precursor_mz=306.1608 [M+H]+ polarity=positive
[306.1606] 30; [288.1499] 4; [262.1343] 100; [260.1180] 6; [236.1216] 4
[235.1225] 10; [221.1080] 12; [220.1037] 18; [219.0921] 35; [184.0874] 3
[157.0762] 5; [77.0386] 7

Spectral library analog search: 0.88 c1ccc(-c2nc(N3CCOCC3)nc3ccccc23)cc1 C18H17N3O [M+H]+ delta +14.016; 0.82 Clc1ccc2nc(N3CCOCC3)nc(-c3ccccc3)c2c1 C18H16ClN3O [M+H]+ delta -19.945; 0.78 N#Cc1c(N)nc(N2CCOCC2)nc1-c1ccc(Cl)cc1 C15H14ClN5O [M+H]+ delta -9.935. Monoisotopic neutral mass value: 305.1528. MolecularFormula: C19H19N3O. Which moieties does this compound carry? benzene ring, morpholine, pyrimidine. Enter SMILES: Cc1cccc(-c2nc(N3CCOCC3)nc3ccccc23)c1. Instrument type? Bruker timsTOF Pro 2. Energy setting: 40 eV. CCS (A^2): 177.2.
